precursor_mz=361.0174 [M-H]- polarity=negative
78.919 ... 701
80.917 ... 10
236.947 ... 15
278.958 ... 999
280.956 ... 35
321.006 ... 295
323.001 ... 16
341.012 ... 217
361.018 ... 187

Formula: C14H14BrF3N2O
Precursor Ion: C14H13BrF3N2O-
Fragments: 321.006 C14H11BrFN2O-, 278.958 C11H5BrFN2O-, 78.919 Br-
Groups: amide, benzene ring, indole, aryl fluoride, aryl bromide
Name: 6-bromo-N-(2,2-difluoroethyl)-4-fluoro-N-propyl-1H-indole-2-carboxamide
Smiles: CCCN(CC(F)F)C(=O)c1cc2c(F)cc(Br)cc2[nH]1
Instrument: Bruker timsTOF Pro 2
Collision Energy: 20/40/60 eV combined
Ccs: 168.4
